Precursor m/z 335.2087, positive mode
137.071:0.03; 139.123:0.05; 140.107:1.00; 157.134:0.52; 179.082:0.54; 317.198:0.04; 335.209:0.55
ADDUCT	[M+H]+
CANDIDATE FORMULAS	C14H27FN4O4 (-0.6 ppm), C17H26N4O3 (+2.8 ppm), C11H27N8O2P (+5.9 ppm); 19 CHNOPSFCl formulas within 10 ppm
FORMULA	C17H26N4O3
FRAGMENTS	317.198 C17H25N4O2+; 179.082 C9H11N2O2+; 157.134 C8H17N2O+; 140.107 C8H14NO+; 139.123 C8H15N2+
SMILES	Cc1nc(C)c(CCC(=O)NCC(C)N2CCCCC2=O)c(=O)[nH]1
INSTRUMENT	Bruker timsTOF Pro 2
COLLISION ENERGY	20 eV
CCS	185.3
